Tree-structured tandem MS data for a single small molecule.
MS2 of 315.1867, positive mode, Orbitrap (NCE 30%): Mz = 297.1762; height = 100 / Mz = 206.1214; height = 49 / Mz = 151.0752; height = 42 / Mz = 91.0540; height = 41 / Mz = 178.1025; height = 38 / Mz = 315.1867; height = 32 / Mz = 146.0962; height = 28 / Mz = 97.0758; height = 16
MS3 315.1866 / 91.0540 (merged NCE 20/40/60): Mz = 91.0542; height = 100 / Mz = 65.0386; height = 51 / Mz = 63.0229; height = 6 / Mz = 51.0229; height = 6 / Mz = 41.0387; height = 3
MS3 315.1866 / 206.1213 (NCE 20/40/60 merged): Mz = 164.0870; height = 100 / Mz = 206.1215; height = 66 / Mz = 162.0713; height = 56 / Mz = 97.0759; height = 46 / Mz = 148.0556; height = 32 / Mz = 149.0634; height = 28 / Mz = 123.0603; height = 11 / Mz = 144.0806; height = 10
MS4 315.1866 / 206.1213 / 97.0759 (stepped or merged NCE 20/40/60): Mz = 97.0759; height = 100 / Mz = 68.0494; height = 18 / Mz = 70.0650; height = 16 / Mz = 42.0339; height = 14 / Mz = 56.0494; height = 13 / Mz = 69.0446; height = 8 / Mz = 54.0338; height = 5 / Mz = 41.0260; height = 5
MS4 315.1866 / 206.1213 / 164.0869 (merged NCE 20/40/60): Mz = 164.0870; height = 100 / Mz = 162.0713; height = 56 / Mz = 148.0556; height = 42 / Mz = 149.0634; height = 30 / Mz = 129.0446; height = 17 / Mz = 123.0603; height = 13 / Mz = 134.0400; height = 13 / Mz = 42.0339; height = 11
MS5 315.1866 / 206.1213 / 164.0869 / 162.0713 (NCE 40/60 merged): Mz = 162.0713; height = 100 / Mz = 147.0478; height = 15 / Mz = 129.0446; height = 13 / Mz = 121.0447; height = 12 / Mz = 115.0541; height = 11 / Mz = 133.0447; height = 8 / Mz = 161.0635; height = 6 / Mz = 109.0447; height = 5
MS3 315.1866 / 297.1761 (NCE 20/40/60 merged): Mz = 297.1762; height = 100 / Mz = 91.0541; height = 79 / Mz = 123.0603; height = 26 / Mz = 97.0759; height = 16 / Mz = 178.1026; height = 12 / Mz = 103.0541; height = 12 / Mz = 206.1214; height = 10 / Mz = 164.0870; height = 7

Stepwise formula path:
C19H24FN2O+, minus C12H17FN2O gives C7H7+
C19H24FN2O+, minus C7H9O gives C12H15FN2+, minus C7H6F gives C5H9N2+
C19H24FN2O+, minus C7H9O gives C12H15FN2+, minus C2H4N gives C10H11FN+, minus H2 gives C10H9FN+
C19H24FN2O+, minus H2O gives C19H22FN2+
1. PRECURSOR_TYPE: [M+H]+
2. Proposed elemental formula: C19H23FN2O
3. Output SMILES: OC(CN1CCN(Cc2ccccc2)CC1)c1ccc(F)cc1
